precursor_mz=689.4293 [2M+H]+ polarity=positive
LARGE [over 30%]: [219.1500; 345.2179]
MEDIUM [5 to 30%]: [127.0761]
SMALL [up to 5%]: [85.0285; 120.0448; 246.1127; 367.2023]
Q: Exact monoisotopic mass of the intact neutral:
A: 344.2100
Q: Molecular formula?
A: C20H28N2O3
Q: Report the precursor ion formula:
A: C40H57N4O6+
Q: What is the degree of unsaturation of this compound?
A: 8
Q: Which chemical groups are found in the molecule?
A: amide, benzene ring
Q: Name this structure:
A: N-[4-(azepane-1-carbonyl)phenyl]-3-(oxolan-2-yl)propanamide
Q: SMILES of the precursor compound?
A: O=C(CCC1CCCO1)Nc1ccc(C(=O)N2CCCCCC2)cc1
Q: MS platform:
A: Bruker timsTOF Pro 2
Q: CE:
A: 20/40/60 eV combined
Q: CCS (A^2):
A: 270.8
